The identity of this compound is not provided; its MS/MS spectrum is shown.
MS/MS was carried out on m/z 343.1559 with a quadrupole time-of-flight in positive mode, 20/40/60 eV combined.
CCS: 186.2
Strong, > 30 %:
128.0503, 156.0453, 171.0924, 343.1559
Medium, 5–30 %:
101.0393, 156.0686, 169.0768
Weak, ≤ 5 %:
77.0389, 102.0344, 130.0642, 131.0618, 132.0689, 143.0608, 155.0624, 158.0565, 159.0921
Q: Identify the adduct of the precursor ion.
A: [M+H]+
Q: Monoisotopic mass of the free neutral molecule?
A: 342.1481
Q: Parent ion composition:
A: C21H19N4O+
Q: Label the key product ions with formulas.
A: 171.0924 C11H11N2+, 169.0768 C11H9N2+, 156.0686 C10H8N2+, 156.0453 C10H6NO+, 128.0503 C9H6N+
Q: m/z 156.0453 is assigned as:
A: C10H6NO+
Q: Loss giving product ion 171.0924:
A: C10H8N2O
Q: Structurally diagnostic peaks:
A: 77.0389 = phenyl
Q: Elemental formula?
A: C21H18N4O
Q: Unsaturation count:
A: 15
Q: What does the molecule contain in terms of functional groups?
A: amide, benzene ring, pyridine, imidazole
Q: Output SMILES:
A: O=C(NCc1nc2ccccc2n1C1CC1)c1cncc2ccccc12
